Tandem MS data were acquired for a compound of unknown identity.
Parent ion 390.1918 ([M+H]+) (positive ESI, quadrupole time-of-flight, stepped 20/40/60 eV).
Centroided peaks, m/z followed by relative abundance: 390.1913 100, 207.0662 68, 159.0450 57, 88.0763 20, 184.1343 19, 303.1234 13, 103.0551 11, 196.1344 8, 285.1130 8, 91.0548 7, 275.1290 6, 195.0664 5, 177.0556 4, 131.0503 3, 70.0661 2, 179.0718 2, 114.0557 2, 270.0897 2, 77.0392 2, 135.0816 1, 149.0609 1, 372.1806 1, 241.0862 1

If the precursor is [M+H]+, then M = 390.1918 - 1.0073 = 389.1845 Da.
Mass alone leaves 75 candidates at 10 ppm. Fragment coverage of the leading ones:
C21H27NO6 +1.8 ppm, 89%
C15H28N5O5P +4.4 ppm, 75%
C14H30ClF2N5OS +4.5 ppm, 70%
Formula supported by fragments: C21H27NO6, +1.8 ppm, RDBE 9.
The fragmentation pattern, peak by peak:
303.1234 C17H19O5+, loss of C4H9NO
285.1130 C17H17O4+, loss of C4H11NO2
207.0662 C11H11O4+, loss of C10H17NO2
196.1344 C11H18NO2+, loss of C10H10O4
184.1343 C10H18NO2+, loss of C11H10O4
159.0450 C10H7O2+, loss of C11H21NO4
103.0551 C8H7+, loss of C13H21NO6
91.0548 C7H7+, loss of C14H21NO6; benzyl/tropylium
88.0763 C4H10NO+, loss of C17H18O5
Product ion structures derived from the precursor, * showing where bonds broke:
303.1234 *C(=O)CCC(C)=CCc1c(O)c2c(c(C)c1OC)COC2=O
285.1130 *C(=O)CCC(C)=CCc1c(*)c2c(c(C)c1OC)COC2=O
207.0662 *Cc1c(O)c2c(c(C)c1OC)COC2=O
196.1344 *CC=C(C)CCC(=O)N1CC(C)(O)C1
Best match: COc1c(C)c2c(c(O)c1CC=C(C)CCC(=O)N1CC(C)(O)C1)C(=O)OC2 [C21H27NO6]
